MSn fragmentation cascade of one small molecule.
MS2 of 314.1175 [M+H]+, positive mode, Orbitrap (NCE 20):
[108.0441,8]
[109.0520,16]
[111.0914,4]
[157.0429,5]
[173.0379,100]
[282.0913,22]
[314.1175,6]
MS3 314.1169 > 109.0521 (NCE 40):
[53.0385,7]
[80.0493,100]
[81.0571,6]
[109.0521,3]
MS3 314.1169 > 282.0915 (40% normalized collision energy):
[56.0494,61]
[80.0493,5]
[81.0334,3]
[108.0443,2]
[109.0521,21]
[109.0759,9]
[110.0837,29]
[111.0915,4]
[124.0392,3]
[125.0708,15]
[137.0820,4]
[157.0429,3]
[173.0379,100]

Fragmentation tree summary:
C13H20N3O4S+ -(C7H13N2O3S)-> C6H7NO+
C13H20N3O4S+ -(CH4O)-> C12H16N3O3S+
- Assigned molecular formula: C13H19N3O4S
- Which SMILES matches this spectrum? o1cccc1C(CNS(=O)(=O)c1c(C)nn(C)c1C)OC
